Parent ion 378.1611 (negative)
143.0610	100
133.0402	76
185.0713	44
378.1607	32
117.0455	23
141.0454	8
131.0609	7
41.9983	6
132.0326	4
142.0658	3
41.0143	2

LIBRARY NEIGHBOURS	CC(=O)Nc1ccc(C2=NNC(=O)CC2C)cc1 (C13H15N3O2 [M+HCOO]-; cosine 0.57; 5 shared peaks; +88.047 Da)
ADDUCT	[M-H]-
CANDIDATE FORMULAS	C15H19F2N9O (+0.8 ppm), C14H29ClF3N3OS (+3.1 ppm), C22H22FN3O2 (-3.2 ppm), C11H28Cl2FN7O2 (+4.8 ppm); 38 CHNOPSFCl formulas within 5 ppm
FORMULA	C22H22FN3O2
FRAGMENTS	185.0713 C11H9N2O-, 143.0610 C9H7N2-, 141.0454 C9H5N2-, 133.0402 C7H5N2O-, 132.0326 C7H4N2O-, 131.0609 C8H7N2-, 117.0455 C7H5N2-, 41.9983 CNO-
CLASS	Organooxygen compounds / Carbonyl compounds
GROUPS	ketone; tertiary amine; benzene ring; imidazole; aryl fluoride
SMILES	O=C(CCCN1CC=C(n2c(=O)[nH]c3ccccc32)CC1)c1ccc(F)cc1
NAME	droperidol
INSTRUMENT	Orbitrap ID-X, MSn scans merged into one pseudo-MS2
COLLISION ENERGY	NCE 20/40/45/60 merged
